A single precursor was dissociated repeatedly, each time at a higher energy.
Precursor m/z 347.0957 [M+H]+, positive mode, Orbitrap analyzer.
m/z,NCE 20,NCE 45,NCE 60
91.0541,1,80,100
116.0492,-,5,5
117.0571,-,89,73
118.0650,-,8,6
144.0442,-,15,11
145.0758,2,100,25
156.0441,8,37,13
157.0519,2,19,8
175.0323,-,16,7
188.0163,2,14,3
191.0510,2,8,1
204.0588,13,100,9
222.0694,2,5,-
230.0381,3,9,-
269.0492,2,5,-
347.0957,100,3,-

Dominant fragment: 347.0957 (C19H15N4OS+) at low energy, 91.0541 (C7H7+) at high energy.
1. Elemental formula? C19H14N4OS
2. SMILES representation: c1ccc(Cc2nnc3n2N=C(c2cc4ccccc4o2)CS3)cc1
